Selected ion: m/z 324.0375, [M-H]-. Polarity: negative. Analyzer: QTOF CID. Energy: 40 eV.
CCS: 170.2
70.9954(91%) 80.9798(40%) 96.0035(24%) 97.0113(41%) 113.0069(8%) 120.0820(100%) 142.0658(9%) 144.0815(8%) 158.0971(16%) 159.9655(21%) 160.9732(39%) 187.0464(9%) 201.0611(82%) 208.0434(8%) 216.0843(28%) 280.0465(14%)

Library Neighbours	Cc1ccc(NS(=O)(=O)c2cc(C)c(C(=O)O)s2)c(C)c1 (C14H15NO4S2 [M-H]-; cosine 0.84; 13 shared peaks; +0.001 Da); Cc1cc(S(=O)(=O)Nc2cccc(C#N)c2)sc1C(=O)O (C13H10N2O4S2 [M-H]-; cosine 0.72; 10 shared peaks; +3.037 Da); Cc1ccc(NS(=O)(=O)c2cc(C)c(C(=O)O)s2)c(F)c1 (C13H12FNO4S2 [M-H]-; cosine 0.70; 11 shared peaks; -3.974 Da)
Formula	C14H15NO4S2
Groups	carboxylic acid; aniline nitrogen; sulfonamide; benzene ring; thiophene
Smiles	CCc1ccccc1NS(=O)(=O)c1cc(C)c(C(=O)O)s1
